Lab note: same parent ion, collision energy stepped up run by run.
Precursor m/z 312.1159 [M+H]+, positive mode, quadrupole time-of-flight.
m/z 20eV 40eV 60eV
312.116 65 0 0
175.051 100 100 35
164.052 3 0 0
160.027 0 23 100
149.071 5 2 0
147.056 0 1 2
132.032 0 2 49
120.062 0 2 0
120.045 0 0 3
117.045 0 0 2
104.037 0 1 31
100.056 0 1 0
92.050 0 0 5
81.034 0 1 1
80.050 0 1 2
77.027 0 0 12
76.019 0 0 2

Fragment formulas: 160.027 C8H4N2O2+; 132.032 C7H4N2O+; 104.037 C6H4N2+. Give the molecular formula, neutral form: C14H15F2N3O3. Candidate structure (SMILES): COc1cccn2ncc(C(=O)N3CC(O)CC(F)(F)C3)c12.
